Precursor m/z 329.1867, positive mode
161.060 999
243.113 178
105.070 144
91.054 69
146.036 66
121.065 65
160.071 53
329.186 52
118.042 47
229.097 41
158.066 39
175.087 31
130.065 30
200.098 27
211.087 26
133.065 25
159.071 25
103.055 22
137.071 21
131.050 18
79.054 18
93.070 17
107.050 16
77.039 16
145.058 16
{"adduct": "[M+H]+", "formula": "C19H24N2O3", "fragments": "243.113 C14H15N2O2+, 121.065 C8H9O+, 118.042 C8H6O+, 105.070 C8H9+, 91.054 C7H7+", "groups": "methoxy, benzene ring", "smiles": "n1nc(C=Cc2ccccc2OC)oc1C1CCOC1C(C)(C)C", "name": "2-[(2S,3S)-2-tert-butyloxolan-3-yl]-5-[2-(2-methoxyphenyl)ethenyl]-1,3,4-oxadiazole", "instrument": "Bruker timsTOF Pro 2", "collision_energy": "40 eV", "ccs": "188.3"}
